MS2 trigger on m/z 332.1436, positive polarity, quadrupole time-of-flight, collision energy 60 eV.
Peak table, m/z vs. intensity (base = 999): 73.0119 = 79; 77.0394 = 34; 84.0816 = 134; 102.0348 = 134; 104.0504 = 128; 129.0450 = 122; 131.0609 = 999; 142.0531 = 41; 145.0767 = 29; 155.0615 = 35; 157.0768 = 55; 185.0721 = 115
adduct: [M+H]+
formula: C17H21N3O2S
smiles: CC1CN(C2CCN(c3ccc(C#N)cc3)C2=O)CC(C)S1=O
